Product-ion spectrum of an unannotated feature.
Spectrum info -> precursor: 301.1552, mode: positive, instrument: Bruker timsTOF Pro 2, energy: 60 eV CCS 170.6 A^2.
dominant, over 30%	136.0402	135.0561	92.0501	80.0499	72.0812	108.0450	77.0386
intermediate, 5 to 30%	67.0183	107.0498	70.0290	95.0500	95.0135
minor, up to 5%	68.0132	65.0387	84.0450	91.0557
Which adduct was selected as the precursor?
[M+H]+
State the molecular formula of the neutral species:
C17H20N2O3
Can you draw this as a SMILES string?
O(c1ccccc1)C(C)C(C)NC(=O)c1c[nH]c(C)cc1=O
